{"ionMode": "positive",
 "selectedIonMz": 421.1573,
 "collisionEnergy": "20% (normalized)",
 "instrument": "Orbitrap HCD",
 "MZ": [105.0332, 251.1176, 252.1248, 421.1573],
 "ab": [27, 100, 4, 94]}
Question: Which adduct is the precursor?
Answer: [M+H]+
Question: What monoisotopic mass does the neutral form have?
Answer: 420.1508
Question: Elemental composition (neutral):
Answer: C24H24N2O3S
Question: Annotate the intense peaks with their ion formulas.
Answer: 252.1248 C16H16N2O+, 251.1176 C16H15N2O+, 105.0332 C7H5O+
Question: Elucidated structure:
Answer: Cc1ccc(C)c(S(=O)(=O)Nc2ccc3c(c2)CCCN3C(=O)c2ccccc2)c1
